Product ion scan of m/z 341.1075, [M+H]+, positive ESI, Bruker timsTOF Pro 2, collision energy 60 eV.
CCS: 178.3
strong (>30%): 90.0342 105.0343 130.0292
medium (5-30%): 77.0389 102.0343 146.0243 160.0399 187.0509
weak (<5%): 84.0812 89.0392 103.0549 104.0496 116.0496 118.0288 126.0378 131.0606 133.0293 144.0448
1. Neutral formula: C17H16N4O2S
2. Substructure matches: amide; benzene ring; thiazole
3. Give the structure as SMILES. Cc1nnc(-c2ccccc2C(=O)Nc2nc3c(s2)CCCC3)o1
